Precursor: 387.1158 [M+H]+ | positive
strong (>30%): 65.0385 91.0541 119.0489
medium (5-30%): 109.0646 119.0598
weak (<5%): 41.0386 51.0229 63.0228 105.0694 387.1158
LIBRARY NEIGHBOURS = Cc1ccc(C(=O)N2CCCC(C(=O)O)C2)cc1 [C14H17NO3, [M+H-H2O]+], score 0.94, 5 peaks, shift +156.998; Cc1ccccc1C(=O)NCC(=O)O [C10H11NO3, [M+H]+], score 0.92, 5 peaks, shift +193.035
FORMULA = C23H18N2O2S
GROUPS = ketone, thioether, benzene ring
SMILES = Cc1ccc(C(=O)CSc2nccn(-c3cccc4ccccc34)c2=O)cc1
INSTRUMENT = Orbitrap ID-X, MSn scans merged into one pseudo-MS2
COLLISION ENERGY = NCE 20/30/40/60 merged
